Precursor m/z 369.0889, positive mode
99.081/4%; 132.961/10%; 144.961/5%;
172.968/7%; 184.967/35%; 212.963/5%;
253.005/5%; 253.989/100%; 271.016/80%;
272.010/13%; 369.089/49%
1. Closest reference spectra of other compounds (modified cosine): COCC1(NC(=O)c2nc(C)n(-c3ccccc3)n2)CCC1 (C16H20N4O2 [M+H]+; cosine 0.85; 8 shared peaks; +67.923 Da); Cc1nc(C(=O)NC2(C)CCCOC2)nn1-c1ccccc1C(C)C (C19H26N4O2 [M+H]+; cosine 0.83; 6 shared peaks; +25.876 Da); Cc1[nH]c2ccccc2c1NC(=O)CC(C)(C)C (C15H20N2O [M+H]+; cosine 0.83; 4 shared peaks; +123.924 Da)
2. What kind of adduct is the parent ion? [M+H]+
3. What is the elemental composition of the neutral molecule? C16H18Cl2N4O2
4. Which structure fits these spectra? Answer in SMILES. CCC1(NC(=O)c2nc(C)n(-c3c(Cl)cccc3Cl)n2)CCOC1
5. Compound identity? 1-(2,6-dichlorophenyl)-N-(3-ethyloxolan-3-yl)-5-methyl-1H-1,2,4-triazole-3-carboxamide
6. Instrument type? Bruker timsTOF Pro 2
7. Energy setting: 20/40/60 eV combined
8. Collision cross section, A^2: 184.3
